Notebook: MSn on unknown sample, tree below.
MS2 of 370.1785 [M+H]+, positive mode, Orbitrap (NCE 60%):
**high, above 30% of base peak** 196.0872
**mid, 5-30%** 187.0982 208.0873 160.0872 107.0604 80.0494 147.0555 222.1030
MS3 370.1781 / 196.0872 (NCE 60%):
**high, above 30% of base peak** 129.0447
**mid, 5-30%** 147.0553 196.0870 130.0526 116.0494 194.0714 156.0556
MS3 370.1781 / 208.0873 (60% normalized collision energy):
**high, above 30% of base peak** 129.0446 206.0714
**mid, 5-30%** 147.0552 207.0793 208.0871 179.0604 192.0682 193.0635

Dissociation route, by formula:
C21H20N7+, minus C9H10N4 gives C12H10N3+
C21H20N7+, minus C8H10N4 gives C13H10N3+
{"formula": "C21H19N7", "smiles": "Cc1ncc(C)n2nc(C3CC3c3nc4c5cccnc5ccn4c3C)nc12"}
